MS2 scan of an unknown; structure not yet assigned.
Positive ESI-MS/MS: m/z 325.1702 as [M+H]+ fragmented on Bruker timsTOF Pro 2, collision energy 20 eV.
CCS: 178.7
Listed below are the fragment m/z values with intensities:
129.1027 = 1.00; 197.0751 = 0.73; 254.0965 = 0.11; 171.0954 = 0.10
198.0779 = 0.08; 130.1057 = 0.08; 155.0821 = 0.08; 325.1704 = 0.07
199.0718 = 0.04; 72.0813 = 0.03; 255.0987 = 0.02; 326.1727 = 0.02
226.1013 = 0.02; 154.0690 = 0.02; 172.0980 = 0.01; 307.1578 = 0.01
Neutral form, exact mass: 324.1620. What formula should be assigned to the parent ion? C15H25N4O2S+. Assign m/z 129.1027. C6H13N2O+. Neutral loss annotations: C4H9N (pyrrolidine) to 254.0965. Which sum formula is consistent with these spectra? C15H24N4O2S. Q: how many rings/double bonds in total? 6. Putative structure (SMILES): O=C(CNC(=O)NCCc1csc(C(C)C)n1)N1CCCC1.
